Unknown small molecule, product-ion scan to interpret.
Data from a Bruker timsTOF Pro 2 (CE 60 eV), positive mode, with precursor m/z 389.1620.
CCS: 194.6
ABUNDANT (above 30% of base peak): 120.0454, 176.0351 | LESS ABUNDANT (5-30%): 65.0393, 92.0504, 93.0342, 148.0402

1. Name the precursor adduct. [M+H]+
2. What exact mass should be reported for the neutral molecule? 388.1535
3. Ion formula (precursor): C22H21N4O3+
4. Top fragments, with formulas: 176.0351 C9H6NO3+; 148.0402 C8H6NO2+; 120.0454 C7H6NO+; 92.0504 C6H6N+
5. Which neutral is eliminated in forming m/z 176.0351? C13H15N3
6. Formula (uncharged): C22H20N4O3
7. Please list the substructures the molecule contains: amide, benzene ring, pyrazole
8. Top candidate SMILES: CC1CC1c1cc(NC(=O)c2cccc3c2oc(=O)n3C)n(-c2ccccc2)n1
9. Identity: 3-methyl-N-[3-(2-methylcyclopropyl)-1-phenyl-1H-pyrazol-5-yl]-2-oxo-2,3-dihydro-1,3-benzoxazole-7-carboxamide
